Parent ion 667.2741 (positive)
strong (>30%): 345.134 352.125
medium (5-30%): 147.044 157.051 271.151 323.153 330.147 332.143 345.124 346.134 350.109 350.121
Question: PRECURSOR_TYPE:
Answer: [2M+Na]+
Question: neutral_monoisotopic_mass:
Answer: 322.1430
Question: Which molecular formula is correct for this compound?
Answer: C18H18N4O2
Question: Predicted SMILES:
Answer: O=C(c1cccc2ncccc12)N1CCCCCC1c1ncon1
Question: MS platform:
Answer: Bruker timsTOF Pro 2
Question: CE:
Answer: 40 eV
Question: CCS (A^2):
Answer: 244.2
